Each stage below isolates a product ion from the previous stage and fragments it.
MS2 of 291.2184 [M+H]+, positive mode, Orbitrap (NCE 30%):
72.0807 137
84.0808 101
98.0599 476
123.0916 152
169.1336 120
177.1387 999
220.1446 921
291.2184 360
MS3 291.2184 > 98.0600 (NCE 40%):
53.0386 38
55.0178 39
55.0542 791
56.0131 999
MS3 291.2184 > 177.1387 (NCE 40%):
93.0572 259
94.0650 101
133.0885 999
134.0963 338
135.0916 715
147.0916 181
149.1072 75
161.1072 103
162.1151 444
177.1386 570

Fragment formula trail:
C16H27N4O+ -(C11H19N3)-> C5H8NO+
C16H27N4O+ -(C5H10N2O)-> C11H17N2+
Which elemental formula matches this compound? C16H26N4O
Canonical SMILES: CN(C)c1ccc(C(C)(C)CNC(=O)N2CCCC2)cn1
